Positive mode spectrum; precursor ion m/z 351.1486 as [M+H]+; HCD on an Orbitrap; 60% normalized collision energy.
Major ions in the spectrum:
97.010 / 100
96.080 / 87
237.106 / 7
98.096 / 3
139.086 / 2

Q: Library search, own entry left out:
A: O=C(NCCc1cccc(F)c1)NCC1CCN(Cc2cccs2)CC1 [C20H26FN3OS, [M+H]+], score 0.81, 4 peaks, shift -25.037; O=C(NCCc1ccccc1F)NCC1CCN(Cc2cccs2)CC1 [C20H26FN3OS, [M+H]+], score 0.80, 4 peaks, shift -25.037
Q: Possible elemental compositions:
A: C16H22N4O3S (+0.2 ppm), C10H23N8O2PS (+3.1 ppm), C18H23ClN2O3 (+4.6 ppm); 34 CHNOPSFCl formulas within 5 ppm
Q: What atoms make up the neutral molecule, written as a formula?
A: C16H22N4O3S
Q: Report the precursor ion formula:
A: C16H23N4O3S+
Q: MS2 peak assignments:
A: 237.106 C12H17N2OS+, 98.096 C6H12N+, 97.010 C5H5S+, 96.080 C6H10N+
Q: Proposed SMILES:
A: COCc1noc(C2CCCCN2CC(=O)NCc2cccs2)n1
